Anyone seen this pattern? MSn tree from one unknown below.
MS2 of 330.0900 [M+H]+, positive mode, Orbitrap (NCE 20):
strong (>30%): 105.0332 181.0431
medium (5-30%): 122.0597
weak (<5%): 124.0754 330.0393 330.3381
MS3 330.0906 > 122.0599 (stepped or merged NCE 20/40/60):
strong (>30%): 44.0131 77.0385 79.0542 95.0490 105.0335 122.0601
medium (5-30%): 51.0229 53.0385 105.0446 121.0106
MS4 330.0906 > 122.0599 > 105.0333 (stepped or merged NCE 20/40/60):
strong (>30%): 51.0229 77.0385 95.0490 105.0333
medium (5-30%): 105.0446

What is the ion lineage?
C16H16N3O3S+ -(C9H8N2O2S)-> C7H8NO+ -(H3N)-> C7H5O+
1. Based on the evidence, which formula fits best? C16H15N3O3S
2. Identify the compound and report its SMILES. COc1cccc(NC(=O)NC(=S)NC(=O)c2ccccc2)c1
